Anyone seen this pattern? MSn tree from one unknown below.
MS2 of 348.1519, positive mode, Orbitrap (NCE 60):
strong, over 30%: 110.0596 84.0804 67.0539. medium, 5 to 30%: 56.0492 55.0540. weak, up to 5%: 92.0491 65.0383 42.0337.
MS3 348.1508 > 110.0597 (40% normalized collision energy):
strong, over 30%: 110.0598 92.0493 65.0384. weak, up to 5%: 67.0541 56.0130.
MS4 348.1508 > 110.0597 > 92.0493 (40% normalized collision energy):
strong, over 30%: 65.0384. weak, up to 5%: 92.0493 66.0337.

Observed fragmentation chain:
C18H20F2N3O2+ -(C12H12F2N2O)-> C6H8NO+ -(H2O)-> C6H6N+
Adduct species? [M+H]+
Write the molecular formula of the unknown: C18H19F2N3O2
Structure, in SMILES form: Cc1cccc(OC2CCN(C(=O)Nc3c(F)cccc3F)CC2)n1
